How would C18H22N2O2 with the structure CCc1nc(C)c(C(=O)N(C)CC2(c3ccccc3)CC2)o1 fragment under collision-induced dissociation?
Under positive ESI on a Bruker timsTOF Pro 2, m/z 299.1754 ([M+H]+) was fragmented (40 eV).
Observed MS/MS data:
# big peaks [> 30 %]
103.0552 [C8H7+]; 112.0763 [C6H10NO+]; 169.0977 [C8H13N2O2+]
# mid-size peaks [5–30 %]
91.0546 [C7H7+]; 110.0609 [C6H8NO+]; 131.0864 [C10H11+]; 138.0554 [C7H8NO2+]; 299.1752 [C18H23N2O2+]
